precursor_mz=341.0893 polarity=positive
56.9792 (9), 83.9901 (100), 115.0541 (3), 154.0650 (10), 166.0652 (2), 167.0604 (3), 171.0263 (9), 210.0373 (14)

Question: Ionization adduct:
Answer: [M+H]+
Question: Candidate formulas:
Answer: C12H21Cl2F3O3 (+0.1 ppm), C18H22Cl2S (+0.3 ppm), C17H16N4S2 (+1.1 ppm), C14H17FN4OS2 (-2.2 ppm); 48 CHNOPSFCl formulas within 5 ppm
Question: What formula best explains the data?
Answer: C17H16N4S2
Question: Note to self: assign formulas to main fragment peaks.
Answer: 56.9792 C2HS+
Question: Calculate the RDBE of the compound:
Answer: 12
Question: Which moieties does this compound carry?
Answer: thioether; benzene ring
Question: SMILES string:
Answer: CCCSCc1nnc2sc(-c3cccc4ccccc34)nn12
Question: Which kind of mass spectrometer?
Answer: Orbitrap ID-X
Question: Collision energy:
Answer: 60% (normalized)
